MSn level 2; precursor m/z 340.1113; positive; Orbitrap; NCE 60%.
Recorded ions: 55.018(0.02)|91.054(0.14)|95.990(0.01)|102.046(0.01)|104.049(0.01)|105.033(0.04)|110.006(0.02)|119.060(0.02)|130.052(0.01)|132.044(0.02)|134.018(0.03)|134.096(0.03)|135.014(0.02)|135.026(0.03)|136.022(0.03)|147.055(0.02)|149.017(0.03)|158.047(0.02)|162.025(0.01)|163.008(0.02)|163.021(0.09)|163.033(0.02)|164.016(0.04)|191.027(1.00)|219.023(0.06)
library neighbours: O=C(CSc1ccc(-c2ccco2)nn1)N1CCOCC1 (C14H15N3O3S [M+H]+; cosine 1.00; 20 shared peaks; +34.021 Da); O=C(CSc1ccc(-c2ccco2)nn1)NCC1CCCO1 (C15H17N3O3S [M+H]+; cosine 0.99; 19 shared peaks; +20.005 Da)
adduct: [M+H]+
neutral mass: 339.1041
candidate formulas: C18H17N3O2S (-0.4 ppm), C16H11F2N7 (-1.1 ppm), C11H22F4NO2PS (-1.4 ppm), C12H19ClF5NO2 (+4.6 ppm); 36 CHNOPSFCl formulas within 5 ppm
formula: C18H17N3O2S
fragments: 191.027 C9H7N2OS+; 163.021 C9H7OS+; 91.054 C7H7+
groups: amide; thioether; benzene ring; furan
smiles: Cc1cc(C)cc(NC(=O)CSc2ccc(-c3ccco3)nn2)c1
